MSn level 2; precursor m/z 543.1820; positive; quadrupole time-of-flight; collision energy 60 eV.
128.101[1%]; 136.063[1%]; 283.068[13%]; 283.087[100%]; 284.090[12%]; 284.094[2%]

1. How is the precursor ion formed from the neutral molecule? [2M+Na]+
2. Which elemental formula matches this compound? C14H13FN2O2
3. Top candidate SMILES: c1(-c2ocnc2C(=O)N2CC(C)C2)ccccc1F
